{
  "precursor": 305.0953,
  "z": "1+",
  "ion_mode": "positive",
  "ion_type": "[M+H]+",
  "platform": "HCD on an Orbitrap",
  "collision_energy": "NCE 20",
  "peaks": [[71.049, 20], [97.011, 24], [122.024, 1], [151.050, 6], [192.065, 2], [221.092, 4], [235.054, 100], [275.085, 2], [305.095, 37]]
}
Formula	C15H16N2O3S
Smiles	O=C(NCc1cccs1)c1ccnc(OC2CCOC2)c1
